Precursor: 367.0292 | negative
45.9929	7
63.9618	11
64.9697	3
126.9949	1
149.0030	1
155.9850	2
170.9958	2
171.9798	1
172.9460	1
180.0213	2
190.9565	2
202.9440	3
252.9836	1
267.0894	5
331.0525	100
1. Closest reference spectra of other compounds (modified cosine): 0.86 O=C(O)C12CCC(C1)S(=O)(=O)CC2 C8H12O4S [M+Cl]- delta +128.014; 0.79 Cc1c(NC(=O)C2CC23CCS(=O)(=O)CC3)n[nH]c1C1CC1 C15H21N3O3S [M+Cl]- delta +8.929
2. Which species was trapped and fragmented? [M+Cl]-
3. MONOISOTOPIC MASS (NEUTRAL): 332.0598
4. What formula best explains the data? C13H17ClN2O4S
5. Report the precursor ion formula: C13H17Cl2N2O4S-
6. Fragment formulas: 331.0525 C13H16ClN2O4S-, 63.9618 O2S-, 45.9929 NO2-
7. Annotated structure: CC1CCC(NS(=O)(=O)c2ccc(Cl)c([N+](=O)[O-])c2)CC1
8. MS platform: Orbitrap ID-X
9. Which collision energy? NCE 15/20/60 merged
